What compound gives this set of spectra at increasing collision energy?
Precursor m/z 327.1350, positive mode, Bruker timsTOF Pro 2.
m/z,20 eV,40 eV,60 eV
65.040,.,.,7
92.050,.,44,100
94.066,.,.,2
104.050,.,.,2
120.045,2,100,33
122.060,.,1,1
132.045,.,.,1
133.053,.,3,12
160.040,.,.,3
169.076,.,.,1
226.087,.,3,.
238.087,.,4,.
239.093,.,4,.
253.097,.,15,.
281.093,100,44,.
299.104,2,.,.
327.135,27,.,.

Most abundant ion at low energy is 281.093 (C16H13N2O3+); at high energy it is 92.050 (C6H6N+).
Adduct	[M+H]+
Fragments	281.093 C16H13N2O3+, 253.097 C15H13N2O2+, 133.053 C8H7NO+, 120.045 C7H6NO+, 92.050 C6H6N+
Formula	C18H18N2O4
Smiles	CCOC(=O)c1ccc2c(c1)N(C(=O)c1cncc(C)c1)CCO2
Name	ethyl 4-(5-methylpyridine-3-carbonyl)-3,4-dihydro-2H-1,4-benzoxazine-6-carboxylate
